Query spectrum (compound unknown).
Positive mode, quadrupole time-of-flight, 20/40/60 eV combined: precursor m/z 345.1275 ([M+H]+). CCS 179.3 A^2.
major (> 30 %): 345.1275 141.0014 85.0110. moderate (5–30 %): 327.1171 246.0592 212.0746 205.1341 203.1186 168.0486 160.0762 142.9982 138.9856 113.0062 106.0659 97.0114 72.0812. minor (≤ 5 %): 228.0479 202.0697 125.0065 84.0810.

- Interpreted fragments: 141.0014 C6H5O2S+, 106.0659 C7H8N+, 85.0110 C4H5S+
- what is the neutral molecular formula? C18H20N2O3S
- Rings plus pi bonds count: 10
- Functional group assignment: carboxylic acid; lactam; tertiary amine; benzene ring; thiophene
- 2D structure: CCN(Cc1ccsc1C(=O)O)C1CCN(c2ccccc2)C1=O
